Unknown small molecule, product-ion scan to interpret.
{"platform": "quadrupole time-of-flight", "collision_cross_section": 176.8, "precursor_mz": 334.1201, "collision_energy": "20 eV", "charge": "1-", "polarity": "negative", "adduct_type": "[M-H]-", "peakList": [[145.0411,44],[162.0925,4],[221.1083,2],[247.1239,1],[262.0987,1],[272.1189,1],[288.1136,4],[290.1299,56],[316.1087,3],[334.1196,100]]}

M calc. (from [M-H]-): 334.1201 + 1.0073 = 335.1274 Da
60 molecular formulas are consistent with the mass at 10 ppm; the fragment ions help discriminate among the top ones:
C10H19FN7O3P +0.8 ppm, 100%
C19H17N3O3 +1.1 ppm, 100%
C9H15F2N9O3 +2.3 ppm, 100%
Equal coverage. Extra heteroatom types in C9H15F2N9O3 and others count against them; C19H17N3O3 stands (+1.1 ppm, RDBE 13).
Main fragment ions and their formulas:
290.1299 C18H16N3O-, loss of CO2
288.1136 C18H14N3O-, loss of CH2O2
162.0925 C10H12NO-, loss of C9H4N2O2
145.0411 C8H5N2O-, loss of C11H11NO2
Fragment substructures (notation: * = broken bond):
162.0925 *N1CCC(C)c2cccc(O)c21
145.0411 *c1n[nH]c(=O)c2ccccc12
What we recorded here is 4-(8-hydroxy-4-methyl-1,2,3,4-tetrahydroquinoline-1-carbonyl)-1,2-dihydrophthalazin-1-one, with formula C19H17N3O3 and SMILES Oc1cccc2c1N(C(=O)c1n[nH]c(=O)c3ccccc13)CCC2C.
Note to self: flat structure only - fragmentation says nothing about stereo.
